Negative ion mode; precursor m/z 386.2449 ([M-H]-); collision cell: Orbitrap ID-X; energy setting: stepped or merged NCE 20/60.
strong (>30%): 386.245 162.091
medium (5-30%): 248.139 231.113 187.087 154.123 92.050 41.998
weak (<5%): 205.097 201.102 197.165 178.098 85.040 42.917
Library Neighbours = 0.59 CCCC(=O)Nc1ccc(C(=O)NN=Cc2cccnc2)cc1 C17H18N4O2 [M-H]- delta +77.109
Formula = C22H33N3O3
Fragments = 248.139 C13H18N3O2-; 162.091 C10H12NO-; 41.998 CNO-
Smiles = CC(C)C(=O)Nc1ccc(C(=O)NCCNC(=O)CCC2CCCCC2)cc1
